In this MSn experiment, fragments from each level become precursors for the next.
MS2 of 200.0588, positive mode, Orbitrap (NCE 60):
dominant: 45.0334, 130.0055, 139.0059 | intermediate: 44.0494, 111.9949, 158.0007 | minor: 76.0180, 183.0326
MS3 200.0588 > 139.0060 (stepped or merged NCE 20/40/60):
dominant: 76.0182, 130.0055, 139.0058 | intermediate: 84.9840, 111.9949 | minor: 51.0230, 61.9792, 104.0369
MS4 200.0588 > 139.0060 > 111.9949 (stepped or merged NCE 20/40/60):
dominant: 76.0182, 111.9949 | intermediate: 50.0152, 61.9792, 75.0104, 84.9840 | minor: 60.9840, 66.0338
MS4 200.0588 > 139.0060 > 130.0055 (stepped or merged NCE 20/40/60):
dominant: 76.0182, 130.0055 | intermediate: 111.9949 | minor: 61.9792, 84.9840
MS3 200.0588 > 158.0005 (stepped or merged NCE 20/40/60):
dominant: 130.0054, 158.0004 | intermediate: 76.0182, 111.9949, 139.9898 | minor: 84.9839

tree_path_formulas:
C8H11ClN3O+ -(C2H7NO)-> C6H4ClN2+ -(CHN)-> C5H3ClN+
Question: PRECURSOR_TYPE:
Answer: [M+H]+
Question: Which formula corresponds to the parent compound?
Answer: C8H10ClN3O
Question: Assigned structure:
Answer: c1nc(C(=O)NCCN)ccc1Cl
Question: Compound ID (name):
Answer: Lazabemide
